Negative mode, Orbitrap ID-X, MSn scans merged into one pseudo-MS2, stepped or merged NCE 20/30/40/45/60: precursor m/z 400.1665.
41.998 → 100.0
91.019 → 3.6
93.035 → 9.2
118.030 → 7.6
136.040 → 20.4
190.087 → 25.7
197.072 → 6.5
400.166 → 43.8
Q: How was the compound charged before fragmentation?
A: [M-H]-
Q: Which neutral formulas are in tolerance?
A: C24H23N3O3 (-0.4 ppm), C21H27ClF3NO (+1.1 ppm), C18H37Cl2NS2 (-1.7 ppm), C18H24N7O2P (+2.2 ppm), C24H26ClF2N (+4.0 ppm); 53 CHNOPSFCl formulas within 5 ppm
Q: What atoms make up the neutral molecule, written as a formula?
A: C24H23N3O3
Q: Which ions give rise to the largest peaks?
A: 190.087 C11H12NO2-; 136.040 C7H6NO2-; 41.998 CNO-
Q: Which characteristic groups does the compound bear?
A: amide, benzene ring, pyridine
Q: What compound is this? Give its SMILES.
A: c1(OCC2CC2)ccccc1C(=O)NCc1ccc(NC(=O)c2ccncc2)cc1
